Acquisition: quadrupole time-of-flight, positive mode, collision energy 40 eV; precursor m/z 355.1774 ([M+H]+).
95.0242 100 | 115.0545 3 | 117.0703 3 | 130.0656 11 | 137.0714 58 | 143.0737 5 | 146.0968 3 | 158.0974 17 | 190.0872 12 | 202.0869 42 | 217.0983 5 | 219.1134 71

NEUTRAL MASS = 354.1692
CANDIDATE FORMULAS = C19H22N4O3 (+2.6 ppm), C14H28FN2O5P (-5.3 ppm), C13H23N8O2P (+5.5 ppm); 50 CHNOPSFCl formulas within 10 ppm
FORMULA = C19H22N4O3
SMILES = CC(C)n1cc(C(=O)N2CCc3c(cccc3N3CCOC3=O)C2)cn1
